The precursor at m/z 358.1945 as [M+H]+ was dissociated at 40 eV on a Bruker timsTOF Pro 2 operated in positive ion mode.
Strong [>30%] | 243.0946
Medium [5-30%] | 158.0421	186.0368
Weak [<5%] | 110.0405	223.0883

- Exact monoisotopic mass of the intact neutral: 357.1864
- Candidate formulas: C17H25F2N3O3 (+2.3 ppm), C15H27F4N3S (+2.9 ppm), C21H28NO2P (+4.1 ppm), C10H28FN9S2 (-5.8 ppm), C14H29F2N3O3S (-7.1 ppm); 46 CHNOPSFCl formulas within 10 ppm
- Which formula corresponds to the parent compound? C17H25F2N3O3
- Major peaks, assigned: 243.0946 C11H13F2N2O2+, 186.0368 C8H6F2NO2+, 158.0421 C7H6F2NO+
- Enter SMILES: CC1CN(CCN(C)C(=O)c2ccnc(OCC(F)F)c2)CC(C)O1
